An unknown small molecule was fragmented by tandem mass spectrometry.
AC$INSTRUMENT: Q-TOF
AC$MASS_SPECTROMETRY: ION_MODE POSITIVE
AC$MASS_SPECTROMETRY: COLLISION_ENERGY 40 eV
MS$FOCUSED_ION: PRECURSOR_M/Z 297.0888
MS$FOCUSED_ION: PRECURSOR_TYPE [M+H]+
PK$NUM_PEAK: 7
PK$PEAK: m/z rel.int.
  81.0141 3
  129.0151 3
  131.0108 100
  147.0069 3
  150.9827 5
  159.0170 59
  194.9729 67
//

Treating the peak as [M+H]+ leaves a neutral of 297.0888 - 1.0073 = 296.0815 Da.
Accurate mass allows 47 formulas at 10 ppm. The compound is C11H15F3N2O2S (+3.0 ppm, 4 rings plus double bonds).
So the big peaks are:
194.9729 C6H2F3O2S+, loss of C5H14N2
150.9827 C5H2F3S+, loss of C6H14N2O2
131.0108 C6H2F3+, loss of C5H14N2O2S
Observed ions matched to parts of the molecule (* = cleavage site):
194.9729 *S(=O)(=O)c1cc(F)c(F)c(F)c1
131.0108 *c1cc(F)c(F)c(F)c1
Hence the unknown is CCCC(N)CNS(=O)(=O)c1cc(F)c(F)c(F)c1, corresponding to C11H15F3N2O2S.
